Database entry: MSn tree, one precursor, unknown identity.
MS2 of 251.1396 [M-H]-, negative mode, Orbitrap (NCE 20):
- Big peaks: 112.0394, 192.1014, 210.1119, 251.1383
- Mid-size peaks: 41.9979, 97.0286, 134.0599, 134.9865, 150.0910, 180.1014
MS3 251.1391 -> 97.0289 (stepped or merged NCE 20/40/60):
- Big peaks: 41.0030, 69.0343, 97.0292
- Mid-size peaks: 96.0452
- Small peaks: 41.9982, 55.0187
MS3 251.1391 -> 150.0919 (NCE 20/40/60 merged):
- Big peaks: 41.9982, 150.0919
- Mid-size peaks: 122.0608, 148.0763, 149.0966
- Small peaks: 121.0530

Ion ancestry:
C13H19N2O3- -(C8H14N2O)-> C5H5O2-
- Empirical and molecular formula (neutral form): C13H20N2O3
- Structure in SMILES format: Cc1noc(C)c1CC(=O)NC1(CO)CCCC1
